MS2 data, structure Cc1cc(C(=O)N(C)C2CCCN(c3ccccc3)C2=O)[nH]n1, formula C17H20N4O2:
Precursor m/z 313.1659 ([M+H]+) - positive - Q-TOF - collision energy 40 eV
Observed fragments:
146.0972 100 C10H12N+ / 109.0402 30 C5H5N2O+ / 84.0812 13 C5H10N+ / 104.0499 4 C7H6N+ / 106.0659 3 C7H8N+ / 187.1238 3 C12H15N2+ / 144.0808 2 C10H10N+ / 205.1338 2 C12H17N2O+
Collision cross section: 174.6
